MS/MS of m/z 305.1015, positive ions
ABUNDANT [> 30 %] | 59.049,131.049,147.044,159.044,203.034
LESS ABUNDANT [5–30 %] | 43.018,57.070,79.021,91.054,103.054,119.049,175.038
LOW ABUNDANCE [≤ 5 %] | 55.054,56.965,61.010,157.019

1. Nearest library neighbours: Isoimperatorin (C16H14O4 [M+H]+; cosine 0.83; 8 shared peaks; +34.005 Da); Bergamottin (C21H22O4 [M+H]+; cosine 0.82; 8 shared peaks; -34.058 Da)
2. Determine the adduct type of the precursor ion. [M+H]+
3. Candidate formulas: C10H9FN10O (-0.9 ppm), C16H16O6 (-1.5 ppm), C11H16F4O5 (+2.8 ppm), C13H8N10 (+2.9 ppm), C12H13ClN8 (-3.1 ppm); 27 CHNOPSFCl formulas within 5 ppm
4. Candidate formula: C16H16O6
5. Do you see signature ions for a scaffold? 57.070 = butyl cation
6. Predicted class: Phenylpropanoids and polyketides / Coumarins and derivatives
7. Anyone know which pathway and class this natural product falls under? Shikimates and Phenylpropanoids > Coumarins > Furocoumarins
8. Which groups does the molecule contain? alcohol, benzene ring, furan
9. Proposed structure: CC(C)(O)C(O)COc1c2ccoc2cc2oc(=O)ccc12
10. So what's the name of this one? Oxypeucedanin
11. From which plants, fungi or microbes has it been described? Prangos pabularia, Prangos latiloba, Prangos bucharica, Angelica dahurica and 10 more
12. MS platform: Orbitrap ID-X
13. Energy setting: 60% (normalized)
